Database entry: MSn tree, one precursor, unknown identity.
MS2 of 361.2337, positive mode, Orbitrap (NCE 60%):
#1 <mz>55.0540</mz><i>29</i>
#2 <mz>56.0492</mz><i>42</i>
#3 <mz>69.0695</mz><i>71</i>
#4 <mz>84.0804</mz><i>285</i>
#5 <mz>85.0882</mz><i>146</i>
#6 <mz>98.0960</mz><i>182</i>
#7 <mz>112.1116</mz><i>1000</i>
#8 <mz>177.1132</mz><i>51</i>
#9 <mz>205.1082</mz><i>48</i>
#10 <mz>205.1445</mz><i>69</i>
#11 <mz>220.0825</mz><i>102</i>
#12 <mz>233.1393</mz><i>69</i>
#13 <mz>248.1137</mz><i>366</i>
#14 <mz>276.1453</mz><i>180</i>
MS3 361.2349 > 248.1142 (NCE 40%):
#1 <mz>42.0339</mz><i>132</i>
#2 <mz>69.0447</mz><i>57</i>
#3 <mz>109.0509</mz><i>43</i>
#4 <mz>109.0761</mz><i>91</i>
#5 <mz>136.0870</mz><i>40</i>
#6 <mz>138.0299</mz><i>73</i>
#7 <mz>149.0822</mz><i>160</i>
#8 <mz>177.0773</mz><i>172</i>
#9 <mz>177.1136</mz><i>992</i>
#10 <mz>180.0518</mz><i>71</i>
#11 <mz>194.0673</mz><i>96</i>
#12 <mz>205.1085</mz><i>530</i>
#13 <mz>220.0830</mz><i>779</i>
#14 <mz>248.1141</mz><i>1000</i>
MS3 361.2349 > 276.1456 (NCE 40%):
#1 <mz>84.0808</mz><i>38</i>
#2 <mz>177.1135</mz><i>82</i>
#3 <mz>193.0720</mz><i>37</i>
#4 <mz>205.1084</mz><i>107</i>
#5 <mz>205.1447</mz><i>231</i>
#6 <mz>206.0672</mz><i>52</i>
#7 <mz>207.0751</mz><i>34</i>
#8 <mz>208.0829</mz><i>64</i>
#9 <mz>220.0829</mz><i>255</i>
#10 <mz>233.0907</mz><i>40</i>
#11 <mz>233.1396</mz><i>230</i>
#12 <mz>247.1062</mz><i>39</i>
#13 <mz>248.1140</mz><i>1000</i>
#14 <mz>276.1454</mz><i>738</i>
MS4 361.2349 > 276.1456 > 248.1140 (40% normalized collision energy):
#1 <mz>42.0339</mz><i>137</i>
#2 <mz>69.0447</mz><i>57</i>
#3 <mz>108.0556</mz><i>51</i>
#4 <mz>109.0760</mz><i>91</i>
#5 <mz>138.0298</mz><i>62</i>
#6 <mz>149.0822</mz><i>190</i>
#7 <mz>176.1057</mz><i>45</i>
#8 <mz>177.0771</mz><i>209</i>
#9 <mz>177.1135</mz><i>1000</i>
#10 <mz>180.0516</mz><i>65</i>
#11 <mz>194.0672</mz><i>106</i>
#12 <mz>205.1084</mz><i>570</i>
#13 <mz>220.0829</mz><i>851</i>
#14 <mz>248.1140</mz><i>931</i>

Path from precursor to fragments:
C18H29N6O2+ -(C7H15N)-> C11H14N5O2+
C18H29N6O2+ -(C5H11N)-> C13H18N5O2+ -(C2H4)-> C11H14N5O2+
What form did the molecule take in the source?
[M+H]+
Neutral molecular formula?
C18H28N6O2
Canonical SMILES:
c1(=O)[nH]c(=O)c2c(nc(N3CCCCC3)n2CCN2CCCCC2)n1C
